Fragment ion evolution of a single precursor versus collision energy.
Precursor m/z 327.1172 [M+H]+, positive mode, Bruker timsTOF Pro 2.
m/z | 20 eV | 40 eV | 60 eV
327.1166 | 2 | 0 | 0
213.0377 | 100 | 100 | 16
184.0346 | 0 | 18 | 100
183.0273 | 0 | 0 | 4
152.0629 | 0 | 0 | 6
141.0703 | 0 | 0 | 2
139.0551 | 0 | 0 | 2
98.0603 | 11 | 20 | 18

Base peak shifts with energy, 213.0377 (C13H9OS+) first, then 184.0346 (C12H8S+) at the top of the ramp.
Fragments	213.0377 C13H9OS+; 184.0346 C12H8S+; 98.0603 C5H8NO+
Formula	C18H18N2O2S
Smiles	CN1CC(NC(=O)c2ccccc2Sc2ccccc2)CC1=O
